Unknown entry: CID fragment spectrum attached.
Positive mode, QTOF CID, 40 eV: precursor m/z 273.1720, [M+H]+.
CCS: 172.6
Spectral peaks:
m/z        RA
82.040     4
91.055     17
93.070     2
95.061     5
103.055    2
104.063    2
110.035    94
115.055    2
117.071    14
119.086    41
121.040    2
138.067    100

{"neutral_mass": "272.1637", "precursor_ion": "C15H21N4O+", "fragments": "138.067 C6H8N3O+, 119.086 C9H11+, 117.071 C9H9+, 110.035 C4H4N3O+, 95.061 C5H7N2+, 91.055 C7H7+, 82.040 C3H4N3+", "formula": "C15H20N4O", "smiles": "N(Cc1ccccc1CC)C(=O)Nc1cnn(CC)c1"}
